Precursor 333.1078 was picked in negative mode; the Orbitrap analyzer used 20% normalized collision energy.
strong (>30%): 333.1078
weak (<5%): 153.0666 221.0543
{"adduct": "[M-H]-", "candidate_formulas": "C17H19FN2O2S (-0.2 ppm), C8H21F2N6O2PS (-0.5 ppm), C17H16F6 (-1.6 ppm), C9H23FN4O4S2 (+1.8 ppm), C11H22Cl2F2N4O (+3.6 ppm); 35 CHNOPSFCl formulas within 5 ppm", "formula": "C17H19FN2O2S", "rdbe": "9", "smiles": "Cc1nc(NC(=O)C2CCCOC2)sc1Cc1ccc(F)cc1"}
